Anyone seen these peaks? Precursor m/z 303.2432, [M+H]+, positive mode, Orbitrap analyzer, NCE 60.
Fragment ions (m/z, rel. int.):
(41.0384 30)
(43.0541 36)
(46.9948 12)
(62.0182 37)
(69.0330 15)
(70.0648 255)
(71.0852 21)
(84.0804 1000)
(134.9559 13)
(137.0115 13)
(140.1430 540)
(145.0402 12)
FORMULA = C19H30N2O
SMILES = Cc1cc(C)c(NC(=O)C2CCCN2CCC(C)C)c(C)c1
